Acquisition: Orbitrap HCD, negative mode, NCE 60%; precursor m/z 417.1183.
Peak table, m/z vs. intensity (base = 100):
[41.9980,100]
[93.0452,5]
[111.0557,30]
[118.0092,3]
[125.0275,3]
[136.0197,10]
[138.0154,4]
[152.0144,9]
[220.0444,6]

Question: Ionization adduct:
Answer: [M-H]-
Question: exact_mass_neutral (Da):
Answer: 418.1253
Question: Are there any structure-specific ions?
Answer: 41.9980 = cyanate
Question: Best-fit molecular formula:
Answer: C20H17F3N4O3
Question: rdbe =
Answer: 13
Question: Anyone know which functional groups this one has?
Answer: methoxy, urea, benzene ring, pyrrolidine, aryl fluoride
Question: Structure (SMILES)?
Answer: COc1ccc(NC(=O)N2CCCC2c2nc(-c3ccc(F)cc3F)no2)cc1F
